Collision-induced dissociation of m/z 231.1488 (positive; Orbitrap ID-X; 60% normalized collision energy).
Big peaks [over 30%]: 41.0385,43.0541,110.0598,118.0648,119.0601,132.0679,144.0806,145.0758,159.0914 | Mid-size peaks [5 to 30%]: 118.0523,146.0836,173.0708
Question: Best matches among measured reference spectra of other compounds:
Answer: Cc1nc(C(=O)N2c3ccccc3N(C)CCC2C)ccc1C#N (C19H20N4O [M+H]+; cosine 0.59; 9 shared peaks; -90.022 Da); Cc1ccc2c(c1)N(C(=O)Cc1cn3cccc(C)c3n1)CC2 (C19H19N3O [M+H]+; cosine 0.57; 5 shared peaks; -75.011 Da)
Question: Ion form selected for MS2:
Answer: [M+H]+
Question: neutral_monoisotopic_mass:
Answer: 230.1419
Question: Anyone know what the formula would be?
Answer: C14H18N2O
Question: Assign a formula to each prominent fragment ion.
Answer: 173.0708 C10H9N2O+; 159.0914 C10H11N2+; 145.0758 C9H9N2+; 144.0806 C10H10N+; 119.0601 C7H7N2+; 118.0523 C7H6N2+; 43.0541 C3H7+; 41.0385 C3H5+
Question: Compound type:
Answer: Pyrazolopyridines
Question: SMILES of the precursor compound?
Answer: CC(C)C(=O)c1c(C(C)C)nn2ccccc12
Question: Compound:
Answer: ibudilast
